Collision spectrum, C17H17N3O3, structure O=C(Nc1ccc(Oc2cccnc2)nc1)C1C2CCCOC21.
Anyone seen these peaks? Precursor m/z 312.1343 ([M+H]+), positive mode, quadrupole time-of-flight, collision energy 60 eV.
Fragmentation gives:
171.056|100.0% C10H7N2O+
186.066|52.4% C10H8N3O+
79.042|47.9% C5H5N+
143.061|39.5% C9H7N2+
78.035|26.0% C5H4N+
158.071|24.8% C9H8N3+
188.082|23.6% C10H10N3O+
131.061|23.4% C8H7N2+
133.076|23.4% C8H9N2+
132.068|21.4% C8H8N2+
160.087|20.9% C9H10N3+
116.050|20.8%
CCS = 188.8
